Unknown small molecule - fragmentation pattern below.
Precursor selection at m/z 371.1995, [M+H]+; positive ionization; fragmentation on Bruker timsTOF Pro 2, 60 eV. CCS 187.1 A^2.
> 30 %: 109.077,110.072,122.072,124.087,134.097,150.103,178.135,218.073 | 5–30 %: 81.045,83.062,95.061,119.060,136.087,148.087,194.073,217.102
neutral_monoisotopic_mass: 370.1917
Calculated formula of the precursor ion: C19H24FN6O+
Note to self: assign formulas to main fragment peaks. 218.073 C11H9FN3O+, 150.103 C8H12N3+, 124.087 C6H10N3+, 119.060 C7H7N2+, 83.062 C4H7N2+
Empirical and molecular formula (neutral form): C19H23FN6O
Suggested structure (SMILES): COc1ccc2c(NC3CCCN(c4cc(C)nn4C)C3)ncnc2c1F
